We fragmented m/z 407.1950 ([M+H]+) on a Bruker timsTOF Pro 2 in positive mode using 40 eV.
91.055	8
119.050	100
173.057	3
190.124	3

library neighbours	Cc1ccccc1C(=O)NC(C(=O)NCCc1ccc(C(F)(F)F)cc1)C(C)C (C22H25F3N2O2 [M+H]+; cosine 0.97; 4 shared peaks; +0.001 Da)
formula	C22H25F3N2O2
fragments	119.050 C8H7O+, 91.055 C7H7+
groups	amide, benzene ring, trifluoromethyl
smiles	Cc1ccccc1C(=O)NC(C(=O)NC(C)c1cccc(C(F)(F)F)c1)C(C)C
